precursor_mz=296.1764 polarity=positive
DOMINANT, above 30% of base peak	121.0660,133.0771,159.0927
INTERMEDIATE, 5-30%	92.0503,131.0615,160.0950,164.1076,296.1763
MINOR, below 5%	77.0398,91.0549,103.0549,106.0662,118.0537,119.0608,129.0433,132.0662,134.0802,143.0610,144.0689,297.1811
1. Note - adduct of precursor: [M+H]+
2. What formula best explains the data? C18H21N3O
3. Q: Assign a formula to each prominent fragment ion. 159.0927 C10H11N2+, 133.0771 C8H9N2+, 121.0660 C8H9O+
4. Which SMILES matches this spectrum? CC(NCc1cccc(CO)c1)c1nc2ccccc2n1C
5. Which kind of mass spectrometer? Bruker timsTOF Pro 2
6. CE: stepped 20/40/60 eV
7. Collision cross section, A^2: 161.3
